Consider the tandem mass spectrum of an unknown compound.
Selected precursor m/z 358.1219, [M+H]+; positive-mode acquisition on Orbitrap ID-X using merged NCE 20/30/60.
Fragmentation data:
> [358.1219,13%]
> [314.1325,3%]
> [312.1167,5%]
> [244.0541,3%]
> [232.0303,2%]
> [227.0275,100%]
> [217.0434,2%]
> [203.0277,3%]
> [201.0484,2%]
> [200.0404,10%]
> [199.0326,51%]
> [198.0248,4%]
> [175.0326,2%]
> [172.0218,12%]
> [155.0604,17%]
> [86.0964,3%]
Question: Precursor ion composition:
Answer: C18H20N3O3S+
Question: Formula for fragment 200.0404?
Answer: C11H8N2S+
Question: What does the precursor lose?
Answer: CH2O2 (formic acid (or H2O + CO)) to 312.1167
Question: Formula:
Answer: C18H19N3O3S
Question: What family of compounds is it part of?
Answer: Organic acids and derivatives > Carboxylic acids and derivatives > Amino acids, peptides, and analogues
Question: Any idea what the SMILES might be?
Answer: CCC(C)C(NC(=O)c1ccc2nc(-n3cccc3)sc2c1)C(=O)O
